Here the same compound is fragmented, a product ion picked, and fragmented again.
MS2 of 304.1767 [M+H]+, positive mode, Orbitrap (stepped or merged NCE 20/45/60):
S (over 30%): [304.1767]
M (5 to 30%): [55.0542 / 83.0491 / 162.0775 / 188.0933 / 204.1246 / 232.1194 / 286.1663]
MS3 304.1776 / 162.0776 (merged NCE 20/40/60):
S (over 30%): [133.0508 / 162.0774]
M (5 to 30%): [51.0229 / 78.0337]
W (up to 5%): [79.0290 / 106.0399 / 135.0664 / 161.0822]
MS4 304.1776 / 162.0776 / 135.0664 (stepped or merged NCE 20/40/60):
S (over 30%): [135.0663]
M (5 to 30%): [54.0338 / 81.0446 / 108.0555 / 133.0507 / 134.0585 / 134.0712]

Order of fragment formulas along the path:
C15H22N5O2+, minus C8H14O2 gives C7H8N5+, minus CHN gives C6H7N4+
Q: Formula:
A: C15H21N5O2
Q: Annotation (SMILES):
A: Cn1ncc2c(N3CC(C)(C)OC4(CCOC4)C3)ncnc21
